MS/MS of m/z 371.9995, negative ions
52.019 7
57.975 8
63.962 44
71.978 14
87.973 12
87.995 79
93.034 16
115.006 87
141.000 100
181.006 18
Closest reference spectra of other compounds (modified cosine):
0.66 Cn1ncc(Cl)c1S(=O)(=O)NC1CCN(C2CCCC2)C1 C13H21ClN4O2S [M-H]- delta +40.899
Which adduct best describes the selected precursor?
[M-H]-
Formulas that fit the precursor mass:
C12H12ClN5O3S2 (-0.6 ppm), C18HF6N3 (-1.8 ppm), C19H8N3O2PS (-1.9 ppm), C9H13ClFN5O4S2 (-3.7 ppm); 80 CHNOPSFCl formulas within 5 ppm
Q: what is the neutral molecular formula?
C12H12ClN5O3S2
What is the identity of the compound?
4-chloro-1-methyl-N-{[2-(phenylsulfonyl)hydrazino]carbothioyl}-1H-pyrazole-5-carboxamide
Structure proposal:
Cn1ncc(Cl)c1C(=O)NC(=S)NNS(=O)(=O)c1ccccc1
Instrument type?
Orbitrap ID-X
Energy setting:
NCE 60
